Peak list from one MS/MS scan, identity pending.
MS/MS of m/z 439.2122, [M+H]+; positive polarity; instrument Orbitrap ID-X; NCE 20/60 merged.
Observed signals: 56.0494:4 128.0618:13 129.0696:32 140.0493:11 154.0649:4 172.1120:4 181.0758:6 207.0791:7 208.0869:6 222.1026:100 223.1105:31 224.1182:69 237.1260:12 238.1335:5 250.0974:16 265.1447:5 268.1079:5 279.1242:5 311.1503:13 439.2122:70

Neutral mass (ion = [M+H]+): 439.2122 - 1.0073 = 438.2049 Da.
Candidates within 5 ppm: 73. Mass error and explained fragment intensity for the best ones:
C22H27ClN8 +0.5 ppm, 95%
C27H26N4O2 -1.5 ppm, 100%
C18H28FN8O2P -1.7 ppm, 100%
C20H23FN10O +2.0 ppm, 95%
Tie-break: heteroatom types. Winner C27H26N4O2 (-1.5 ppm, RDBE 17); runner-up C18H28FN8O2P needs more element kinds.
Peak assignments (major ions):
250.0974 C15H12N3O+, loss of C12H15NO
224.1182 C14H14N3+, loss of C13H13NO2
222.1026 C14H12N3+, loss of C13H15NO2
129.0696 C10H9+, loss of C17H18N4O2
128.0618 C10H8+, loss of C17H19N4O2
Substructures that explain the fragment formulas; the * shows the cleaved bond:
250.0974 *C(=O)c1cc(-c2ccccc2)nc2c1c(C)nn2C
224.1182 *c1cc(-c2ccccc2)nc2c1c(C)nn2C
222.1026 *c1cc(-c2ccccc2)nc2c1c(C)nn2C
129.0696 *CC1(*)CCc2ccccc21
Identified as n1c(-c2ccccc2)cc(C(=O)N2CCOC3(CCc4ccccc43)C2)c2c(C)nn(C)c12 (molecular formula C27H26N4O2).
